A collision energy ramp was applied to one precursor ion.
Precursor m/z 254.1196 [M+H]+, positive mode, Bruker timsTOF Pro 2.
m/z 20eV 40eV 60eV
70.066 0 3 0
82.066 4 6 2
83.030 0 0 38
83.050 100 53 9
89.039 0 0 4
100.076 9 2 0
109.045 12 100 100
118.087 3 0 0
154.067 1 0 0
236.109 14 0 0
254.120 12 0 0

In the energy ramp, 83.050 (C5H7O+) starts as the base peak and 109.045 (C7H6F+) ends as it.
Neutral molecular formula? C13H16FNO3. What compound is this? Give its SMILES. O=C(Cc1cccc(F)c1)NCC1(O)CCOC1.
